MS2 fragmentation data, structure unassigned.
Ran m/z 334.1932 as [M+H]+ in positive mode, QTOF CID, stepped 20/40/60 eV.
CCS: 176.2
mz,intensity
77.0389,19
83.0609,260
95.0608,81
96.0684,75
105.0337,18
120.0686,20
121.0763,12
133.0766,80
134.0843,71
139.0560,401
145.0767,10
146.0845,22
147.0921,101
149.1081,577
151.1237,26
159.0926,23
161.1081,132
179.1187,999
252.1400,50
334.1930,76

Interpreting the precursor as [M+H]+ gives M = 334.1932 - 1.0073, i.e. 333.1859 Da.
26 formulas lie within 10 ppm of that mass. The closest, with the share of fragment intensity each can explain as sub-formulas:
C18H24FN3O2 +2.0 ppm, 100%
C18H27N3OS -4.7 ppm, 100%
C21H23N3O +5.4 ppm, 100%
Tie-break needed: C18H24FN3O2 = C21H23N3O on fragment coverage. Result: C18H24FN3O2 (+2.0 ppm, RDBE 8).
The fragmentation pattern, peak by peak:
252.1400 C14H19FNO2+, loss of C4H6N2
147.0921 C9H11N2+, loss of C9H14FNO2
139.0560 C8H8FO+, loss of C10H17N3O
134.0843 C8H10N2+, loss of C10H15FNO2
96.0684 C5H8N2+, loss of C13H17FNO2
95.0608 C5H7N2+, loss of C13H18FNO2
83.0609 C4H7N2+, loss of C14H18FNO2
The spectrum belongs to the C18H24FN3O2 compound COc1ccc(CNC(c2nccn2C)C2CCOCC2)cc1F.
Some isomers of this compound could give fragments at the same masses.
